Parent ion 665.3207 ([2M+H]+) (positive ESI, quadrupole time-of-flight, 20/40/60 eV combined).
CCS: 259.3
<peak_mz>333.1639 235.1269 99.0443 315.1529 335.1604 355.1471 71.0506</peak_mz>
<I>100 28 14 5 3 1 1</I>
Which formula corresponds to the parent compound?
C18H24N2O2S
Identify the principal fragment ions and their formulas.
315.1529 C18H23N2OS+, 235.1269 C13H19N2S+, 99.0443 C5H7O2+
Tentative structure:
CC(C)(C)C1CCc2c(sc(NC(=O)C3CCOC3)c2C#N)C1
